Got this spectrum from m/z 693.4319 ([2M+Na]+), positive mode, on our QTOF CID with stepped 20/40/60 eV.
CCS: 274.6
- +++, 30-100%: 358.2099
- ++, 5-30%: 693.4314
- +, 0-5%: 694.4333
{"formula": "C18H29N3O3", "precursor_ion": "C36H58N6NaO6+", "fragments": "358.2099 C18H29N3NaO3+"}
